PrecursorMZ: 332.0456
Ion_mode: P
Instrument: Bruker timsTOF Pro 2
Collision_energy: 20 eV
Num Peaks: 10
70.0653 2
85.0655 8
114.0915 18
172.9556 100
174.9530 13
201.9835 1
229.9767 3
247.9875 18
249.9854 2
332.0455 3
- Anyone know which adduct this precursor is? [M+H]+
- Mass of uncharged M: 331.0378
- Top-ranked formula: C14H15Cl2NO4
- Label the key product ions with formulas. 247.9875 C9H8Cl2NO3+, 172.9556 C7H3Cl2O+, 114.0915 C6H12NO+, 85.0655 C5H9O+
- Deduced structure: O=C(O)CN(C(=O)c1ccc(Cl)c(Cl)c1)C1CCOCC1
